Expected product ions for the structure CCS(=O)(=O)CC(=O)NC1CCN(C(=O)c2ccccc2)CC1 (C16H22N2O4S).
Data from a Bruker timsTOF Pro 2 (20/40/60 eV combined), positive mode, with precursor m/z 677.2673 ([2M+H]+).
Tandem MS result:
<mz>77.0405 105.0343 188.1080 339.1367</mz>
<rel>3 33 2 100</rel>
Collision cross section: 245.2
